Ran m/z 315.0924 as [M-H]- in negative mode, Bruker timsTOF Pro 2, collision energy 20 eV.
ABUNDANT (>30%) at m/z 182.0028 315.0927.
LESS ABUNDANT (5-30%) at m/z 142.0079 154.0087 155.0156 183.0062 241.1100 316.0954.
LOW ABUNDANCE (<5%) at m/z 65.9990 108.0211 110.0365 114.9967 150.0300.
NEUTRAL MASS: 316.0994
PRECURSOR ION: C15H15N4O2S-
FRAGMENTS: 182.0028 C6H4N3O2S-; 154.0087 C5H4N3OS-; 142.0079 C4H4N3OS-; 108.0211 C4H2N3O-
FORMULA: C15H16N4O2S
SMILES: Nc1cc(=O)[nH]c(SCC(=O)N2CCc3ccccc3C2)n1
NAME: 6-amino-2-{[2-oxo-2-(1,2,3,4-tetrahydroisoquinolin-2-yl)ethyl]sulfanyl}-3,4-dihydropyrimidin-4-one
